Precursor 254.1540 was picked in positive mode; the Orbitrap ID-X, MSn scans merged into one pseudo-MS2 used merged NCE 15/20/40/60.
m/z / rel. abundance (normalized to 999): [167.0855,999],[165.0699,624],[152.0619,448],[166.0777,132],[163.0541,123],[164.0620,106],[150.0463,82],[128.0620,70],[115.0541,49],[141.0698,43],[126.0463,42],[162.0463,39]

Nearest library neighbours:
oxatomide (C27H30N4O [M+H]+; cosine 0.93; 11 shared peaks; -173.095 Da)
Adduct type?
[M+H]+
Neutral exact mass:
253.1467
Which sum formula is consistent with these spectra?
C17H19NO
Key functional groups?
alcohol, tertiary amine, benzene ring
Structure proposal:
CC1C(O)CN1C(c1ccccc1)c1ccccc1
